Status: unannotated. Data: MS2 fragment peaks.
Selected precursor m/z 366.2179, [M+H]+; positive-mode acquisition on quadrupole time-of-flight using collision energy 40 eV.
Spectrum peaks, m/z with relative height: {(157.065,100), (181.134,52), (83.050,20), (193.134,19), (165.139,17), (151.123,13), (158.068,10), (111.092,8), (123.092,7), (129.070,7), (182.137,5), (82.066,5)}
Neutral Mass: 365.2103
Fragments: 181.134 C10H17N2O+, 157.065 C11H9O+, 83.050 C5H7O+
Formula: C22H27N3O2
Rdbe: 11
Groups: amide, benzene ring, pyrazole
Name: rac-N-{[(2R,3S)-2-(1,3,5-trimethyl-1H-pyrazol-4-yl)oxolan-3-yl]methyl}-7,8-dihydronaphthalene-2-carboxamide
Smiles: Cc1nn(C)c(C)c1C1OCCC1CNC(=O)c1ccc2c(c1)CCC=C2
